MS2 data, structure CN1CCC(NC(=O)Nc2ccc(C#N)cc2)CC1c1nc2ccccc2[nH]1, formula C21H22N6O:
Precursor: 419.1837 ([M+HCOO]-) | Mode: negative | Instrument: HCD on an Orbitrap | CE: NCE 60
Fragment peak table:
- INTENSE: 229.145 [C13H17N4-]
- MODERATE: 117.046 [C7H5N2-]
- FAINT: 212.119 [C13H14N3-], 172.088 [C10H10N3-], 41.998 [CNO-]
